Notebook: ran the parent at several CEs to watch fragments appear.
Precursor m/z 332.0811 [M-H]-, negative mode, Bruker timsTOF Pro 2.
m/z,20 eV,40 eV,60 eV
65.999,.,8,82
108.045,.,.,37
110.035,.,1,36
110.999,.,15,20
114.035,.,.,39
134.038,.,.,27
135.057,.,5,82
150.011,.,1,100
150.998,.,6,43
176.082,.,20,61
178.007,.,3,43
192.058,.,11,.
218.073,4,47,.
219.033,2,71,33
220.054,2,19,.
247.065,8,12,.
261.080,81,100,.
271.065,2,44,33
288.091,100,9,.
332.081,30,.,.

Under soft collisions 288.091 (C15H15ClN3O-) leads; under hard collisions 150.011 (C8H5ClN-) leads.
Which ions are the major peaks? 288.091 C15H15ClN3O-, 271.065 C15H12ClN2O-, 220.054 C12H11ClNO-, 192.058 C11H11ClN-, 178.007 C9H5ClNO-, 176.082 C9H10N3O-, 150.011 C8H5ClN-, 135.057 C7H7N2O-. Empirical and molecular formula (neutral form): C16H16ClN3O3. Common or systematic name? 3-[2-(4-chlorophenyl)piperidine-1-carbonyl]-1H-pyrazole-5-carboxylic acid. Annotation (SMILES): O=C(O)c1cc(C(=O)N2CCCCC2c2ccc(Cl)cc2)n[nH]1.
